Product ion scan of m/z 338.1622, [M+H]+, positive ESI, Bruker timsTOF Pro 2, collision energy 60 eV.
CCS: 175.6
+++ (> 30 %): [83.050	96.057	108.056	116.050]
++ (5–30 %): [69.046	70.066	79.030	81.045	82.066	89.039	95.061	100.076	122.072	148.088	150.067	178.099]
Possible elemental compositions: C14H27NO6S (-2.9 ppm), C18H19N5O2 (+3.1 ppm), C14H24FNO7 (+3.7 ppm); 35 CHNOPSFCl formulas within 10 ppm. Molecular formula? C18H19N5O2. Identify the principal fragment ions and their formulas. 116.050 C8H6N+, 108.056 C5H6N3+, 96.057 C4H6N3+. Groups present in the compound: amide, nitrile, benzene ring, pyrimidine. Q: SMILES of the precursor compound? N#Cc1cccc(CC(=O)NC2CCOCC2Nc2ccncn2)c1. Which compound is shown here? 2-(3-cyanophenyl)-N-[(3S,4S)-3-[(pyrimidin-4-yl)amino]oxan-4-yl]acetamide.
